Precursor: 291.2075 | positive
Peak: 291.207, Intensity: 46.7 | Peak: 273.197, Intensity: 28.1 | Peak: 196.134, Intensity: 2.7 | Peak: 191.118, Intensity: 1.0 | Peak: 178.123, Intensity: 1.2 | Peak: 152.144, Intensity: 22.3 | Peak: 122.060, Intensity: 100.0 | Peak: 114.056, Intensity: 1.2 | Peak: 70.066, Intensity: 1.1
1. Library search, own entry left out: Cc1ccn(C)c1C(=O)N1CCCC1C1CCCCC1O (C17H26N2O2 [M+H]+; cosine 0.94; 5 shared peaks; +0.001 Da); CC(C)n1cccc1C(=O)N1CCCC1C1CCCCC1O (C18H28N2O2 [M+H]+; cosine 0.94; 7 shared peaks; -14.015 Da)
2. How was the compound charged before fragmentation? [M+H]+
3. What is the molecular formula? C17H26N2O2
4. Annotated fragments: 273.197 C17H25N2O+; 152.144 C10H18N+; 122.060 C7H8NO+
5. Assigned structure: Cc1ccc(C(=O)N2CCCC2C2CCCCC2O)n1C
6. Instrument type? Bruker timsTOF Pro 2
7. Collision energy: 20 eV
8. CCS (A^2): 168.6
